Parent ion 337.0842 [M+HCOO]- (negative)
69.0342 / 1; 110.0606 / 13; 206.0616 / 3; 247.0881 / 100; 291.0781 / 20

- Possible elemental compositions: C14H13FN2O4 (+0.2 ppm), C16H17ClO3 (-2.1 ppm), C17H12N2O3 (+4.1 ppm), C15H9FN6 (-4.4 ppm); 24 CHNOPSFCl formulas within 5 ppm
- Formula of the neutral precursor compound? C14H13FN2O4
- Fragmentation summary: 291.0781 C14H12FN2O4-, 247.0881 C13H12FN2O2-, 110.0606 C6H8NO-
- Key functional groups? carboxylic acid, amide, benzene ring, aryl fluoride
- Predicted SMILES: Cc1noc(C)c1CC(=O)Nc1ccc(F)c(C(=O)O)c1
- Instrument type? Orbitrap ID-X
- CE: 20% (normalized)
